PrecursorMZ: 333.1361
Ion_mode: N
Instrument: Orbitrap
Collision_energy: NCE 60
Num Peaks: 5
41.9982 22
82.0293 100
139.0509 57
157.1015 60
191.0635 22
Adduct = [M-H]-
Neutral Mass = 334.1448
Formula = C18H23ClN2O2
Precursor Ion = C18H22ClN2O2-
Diagnostic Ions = 41.9982 = cyanate
Smiles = C1CCCCC1(CNC(=O)C1CCC(=O)N1)c1ccc(Cl)cc1
